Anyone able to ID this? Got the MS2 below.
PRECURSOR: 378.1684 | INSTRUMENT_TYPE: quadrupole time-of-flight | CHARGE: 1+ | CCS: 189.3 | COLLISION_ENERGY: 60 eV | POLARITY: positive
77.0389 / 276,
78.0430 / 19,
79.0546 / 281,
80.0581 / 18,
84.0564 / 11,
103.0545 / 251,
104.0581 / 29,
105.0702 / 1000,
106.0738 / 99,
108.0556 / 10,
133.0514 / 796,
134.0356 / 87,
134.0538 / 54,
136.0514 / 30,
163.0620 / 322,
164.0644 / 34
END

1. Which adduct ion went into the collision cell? [M+H]+
2. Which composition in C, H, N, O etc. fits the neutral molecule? C19H19N7O2
3. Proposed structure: Cn1ncc2c(=O)n(CC(=O)Nc3ccnn3CCc3ccccc3)cnc21
